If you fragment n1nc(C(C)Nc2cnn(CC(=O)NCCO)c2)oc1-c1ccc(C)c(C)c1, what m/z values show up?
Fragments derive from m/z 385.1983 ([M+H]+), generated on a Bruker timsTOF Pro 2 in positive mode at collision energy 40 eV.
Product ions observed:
strong (>30%): 122.072 168.077 193.109
medium (5-30%): 133.065 175.087 211.120
Collision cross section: 190.2
